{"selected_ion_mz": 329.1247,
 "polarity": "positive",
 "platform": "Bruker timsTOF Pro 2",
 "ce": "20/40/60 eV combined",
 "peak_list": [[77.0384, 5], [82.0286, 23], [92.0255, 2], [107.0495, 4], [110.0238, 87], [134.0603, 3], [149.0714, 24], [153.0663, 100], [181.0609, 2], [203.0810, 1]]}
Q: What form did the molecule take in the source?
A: [M+H]+
Q: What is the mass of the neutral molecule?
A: 328.1172
Q: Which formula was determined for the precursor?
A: C16H17N4O4+
Q: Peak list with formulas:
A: 153.0663 C7H9N2O2+, 149.0714 C8H9N2O+, 110.0238 C5H4NO2+, 107.0495 C7H7O+, 82.0286 C4H4NO+, 77.0384 C6H5+
Q: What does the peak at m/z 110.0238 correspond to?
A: C5H4NO2+
Q: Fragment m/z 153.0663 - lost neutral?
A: C9H8N2O2
Q: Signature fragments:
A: 77.0384 = phenyl
Q: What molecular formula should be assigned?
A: C16H16N4O4
Q: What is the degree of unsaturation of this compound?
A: 11
Q: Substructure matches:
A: amide; methoxy; benzene ring
Q: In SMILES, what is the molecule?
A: c1c(C)noc1C(=O)NC(C)c1nc(-c2cccc(OC)c2)no1
Q: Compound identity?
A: N-{1-[3-(3-methoxyphenyl)-1,2,4-oxadiazol-5-yl]ethyl}-3-methyl-1,2-oxazole-5-carboxamide
